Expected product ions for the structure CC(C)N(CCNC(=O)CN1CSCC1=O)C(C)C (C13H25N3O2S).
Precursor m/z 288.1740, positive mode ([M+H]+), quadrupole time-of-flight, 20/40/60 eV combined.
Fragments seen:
strong (>30%): 288.1743 [C13H26N3O2S+] 187.0542 [C7H11N2O2S+] 113.0719 [C5H9N2O+] 88.0220 [C3H6NS+]
medium (5-30%): 246.1275 [C10H20N3O2S+] 116.0175 [C4H6NOS+]
weak (<5%): 189.0514 128.1445 [C8H18N+] 102.1284 [C6H16N+] 86.0969 [C5H12N+]
CCS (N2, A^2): 165.9
